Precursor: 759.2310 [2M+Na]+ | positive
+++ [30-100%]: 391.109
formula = C20H20N2O3S
instrument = Bruker timsTOF Pro 2
collision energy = 40 eV
ccs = 257.5
